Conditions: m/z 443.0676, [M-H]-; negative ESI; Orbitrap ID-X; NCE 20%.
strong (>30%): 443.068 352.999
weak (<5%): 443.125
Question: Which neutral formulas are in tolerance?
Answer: C21H18Cl2N4O3 (-1.6 ppm), C21H13N6O4P (+2.9 ppm), C11H26ClN2O10PS (+3.3 ppm), C12H25Cl2F2N4O3PS (+4.2 ppm); 182 CHNOPSFCl formulas within 5 ppm
Question: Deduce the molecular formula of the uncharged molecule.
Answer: C21H18Cl2N4O3
Question: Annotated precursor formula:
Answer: C21H17Cl2N4O3-
Question: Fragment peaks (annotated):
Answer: 352.999 C17H7Cl2N4O-
Question: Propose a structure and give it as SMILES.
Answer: COCC(C)OC(=O)c1c(N)n(-c2cc(Cl)cc(Cl)c2)c2nc3ccccc3nc12
